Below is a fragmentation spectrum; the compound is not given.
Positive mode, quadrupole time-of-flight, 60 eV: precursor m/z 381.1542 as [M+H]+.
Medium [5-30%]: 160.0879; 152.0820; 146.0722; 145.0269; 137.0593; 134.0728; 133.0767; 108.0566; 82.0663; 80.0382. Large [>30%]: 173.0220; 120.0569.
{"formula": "C18H19F3N4O2", "smiles": "n1ccc(N2CC(OC)CC2CNC(=O)c2cccc(C(F)F)c2F)nc1"}
